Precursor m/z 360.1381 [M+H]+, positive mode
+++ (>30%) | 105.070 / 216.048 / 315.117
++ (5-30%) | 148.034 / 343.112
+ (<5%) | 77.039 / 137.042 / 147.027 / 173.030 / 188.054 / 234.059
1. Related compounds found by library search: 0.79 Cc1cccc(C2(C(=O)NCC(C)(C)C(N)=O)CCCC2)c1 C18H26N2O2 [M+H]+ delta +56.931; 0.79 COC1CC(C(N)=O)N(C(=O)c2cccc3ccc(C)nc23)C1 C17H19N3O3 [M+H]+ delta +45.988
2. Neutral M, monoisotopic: 359.1304
3. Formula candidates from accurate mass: C18H21N3O3S (+1.3 ppm), C19H14FN7 (+3.8 ppm), C20H22ClNO3 (+5.6 ppm), C13H19ClFN7O2 (+9.9 ppm), C23H21NOS (-9.9 ppm); 80 CHNOPSFCl formulas within 10 ppm
4. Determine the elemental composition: C18H21N3O3S
5. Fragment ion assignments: 315.117 C17H19N2O2S+, 216.048 C12H10NOS+, 105.070 C8H9+
6. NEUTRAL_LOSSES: CH3NO (formamide (or NH3 + CO)) to 315.117
7. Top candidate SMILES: Cc1ccc(Cc2nc(C(=O)N3CCOC(C)C3C(N)=O)cs2)cc1
8. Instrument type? Bruker timsTOF Pro 2
9. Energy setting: stepped 20/40/60 eV
10. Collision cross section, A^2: 182.4
